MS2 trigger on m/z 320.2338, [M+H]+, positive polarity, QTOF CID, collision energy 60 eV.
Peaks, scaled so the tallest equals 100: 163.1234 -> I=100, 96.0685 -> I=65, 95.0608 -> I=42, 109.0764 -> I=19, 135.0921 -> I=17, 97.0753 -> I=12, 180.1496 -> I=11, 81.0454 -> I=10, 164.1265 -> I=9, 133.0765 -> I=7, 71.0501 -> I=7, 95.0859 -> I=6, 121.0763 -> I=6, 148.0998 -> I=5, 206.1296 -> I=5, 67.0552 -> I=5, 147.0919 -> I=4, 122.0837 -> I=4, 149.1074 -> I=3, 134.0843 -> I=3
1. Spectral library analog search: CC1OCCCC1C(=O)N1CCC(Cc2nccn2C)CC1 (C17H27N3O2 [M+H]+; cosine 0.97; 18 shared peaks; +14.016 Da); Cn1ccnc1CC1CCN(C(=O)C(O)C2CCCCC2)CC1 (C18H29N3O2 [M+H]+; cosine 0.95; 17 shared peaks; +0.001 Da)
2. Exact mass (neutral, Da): 319.2260
3. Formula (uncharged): C18H29N3O2
4. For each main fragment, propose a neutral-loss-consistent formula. 163.1234 C10H15N2+; 96.0685 C5H8N2+; 95.0608 C5H7N2+
5. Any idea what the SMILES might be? CCC1OCCCC1C(=O)N1CCC(Cc2nccn2C)CC1
6. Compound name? 1-(2-ethyloxane-3-carbonyl)-4-[(1-methyl-1H-imidazol-2-yl)methyl]piperidine
